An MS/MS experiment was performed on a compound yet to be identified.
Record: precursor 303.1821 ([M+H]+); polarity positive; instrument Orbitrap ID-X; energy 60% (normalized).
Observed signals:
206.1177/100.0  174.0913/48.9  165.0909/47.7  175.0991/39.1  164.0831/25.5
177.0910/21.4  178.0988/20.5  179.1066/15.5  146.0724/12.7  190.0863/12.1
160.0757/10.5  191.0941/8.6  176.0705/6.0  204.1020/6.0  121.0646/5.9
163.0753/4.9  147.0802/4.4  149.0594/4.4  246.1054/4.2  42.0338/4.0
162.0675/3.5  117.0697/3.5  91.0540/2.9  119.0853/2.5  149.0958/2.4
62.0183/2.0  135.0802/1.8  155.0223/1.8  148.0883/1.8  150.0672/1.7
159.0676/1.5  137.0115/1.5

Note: [M+H]+ assumed; M = 303.1821 - 1.0073 = 302.1748 Da.
10 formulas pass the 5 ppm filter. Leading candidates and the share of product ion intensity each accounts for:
C9H22N10S -0.5 ppm, 67%
C16H22N4O2 +1.8 ppm, 98%
C11H23ClN8 +4.6 ppm, 94%
Selected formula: C16H22N4O2 (error +1.8 ppm, RDBE 8).
Fragment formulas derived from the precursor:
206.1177 C12H16NO2+, loss of C4H7N3
178.0988 C11H14O2+, loss of C5H9N4
177.0910 C11H13O2+, loss of C5H10N4
175.0991 C11H13NO+, loss of C5H10N3O
174.0913 C11H12NO+, loss of C5H11N3O
165.0909 C10H13O2+, loss of C6H10N4
164.0831 C10H12O2+, loss of C6H11N4
Which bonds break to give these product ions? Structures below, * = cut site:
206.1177 *CN1CCc2cc(OC)c(OC)cc2C1
178.0988 *CCc1cc(OC)c(OC)cc1C*
177.0910 *CCc1cc(OC)c(OC)cc1C*
Match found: C16H22N4O2 / c1(C)nnc(CN2CCc3cc(OC)c(OC)cc3C2)n1C
